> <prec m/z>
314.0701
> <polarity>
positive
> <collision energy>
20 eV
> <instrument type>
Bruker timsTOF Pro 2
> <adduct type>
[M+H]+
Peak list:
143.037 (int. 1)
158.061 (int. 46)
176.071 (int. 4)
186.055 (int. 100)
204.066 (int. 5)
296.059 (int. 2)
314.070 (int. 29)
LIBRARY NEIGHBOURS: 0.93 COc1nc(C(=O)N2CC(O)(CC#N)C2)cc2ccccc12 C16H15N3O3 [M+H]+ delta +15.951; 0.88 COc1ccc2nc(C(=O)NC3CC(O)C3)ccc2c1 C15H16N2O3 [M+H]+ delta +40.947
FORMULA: C16H12ClN3O2
GROUPS: amide, methoxy, benzene ring, pyridine, aryl chloride
SMILES: COc1nc(C(=O)Nc2cc(Cl)ccn2)cc2ccccc12
